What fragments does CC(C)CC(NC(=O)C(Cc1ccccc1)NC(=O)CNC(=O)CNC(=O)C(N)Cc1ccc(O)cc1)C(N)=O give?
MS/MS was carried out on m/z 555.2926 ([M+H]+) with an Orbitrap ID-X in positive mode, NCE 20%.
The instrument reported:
[86.0963, 48] [C5H12N+], [120.0808, 65] [C8H10N+], [136.0754, 44] [C8H10NO+], [262.1193, 56] [C13H16N3O3+], [278.1144, 100] [C13H16N3O4+], [375.2050, 63], [397.1888, 70] [C21H25N4O4+], [425.1835, 56] [C22H25N4O5+]
